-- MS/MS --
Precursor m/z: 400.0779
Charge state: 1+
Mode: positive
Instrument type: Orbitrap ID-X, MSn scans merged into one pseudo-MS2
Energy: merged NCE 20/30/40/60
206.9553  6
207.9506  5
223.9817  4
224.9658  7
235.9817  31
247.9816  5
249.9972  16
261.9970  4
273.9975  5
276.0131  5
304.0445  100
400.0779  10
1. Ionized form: [M+H]+
2. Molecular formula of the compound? C18H18BrN5O
3. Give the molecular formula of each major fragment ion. 304.0445 C14H15BrN3+, 249.9972 C10H9BrN3+, 235.9817 C9H7BrN3+
4. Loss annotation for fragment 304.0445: C4H4N2O
5. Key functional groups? benzene ring, piperidine, pyrimidine, aryl bromide
6. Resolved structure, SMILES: Brc1ccc2nc(N3CCC(COc4cnccn4)CC3)ncc2c1
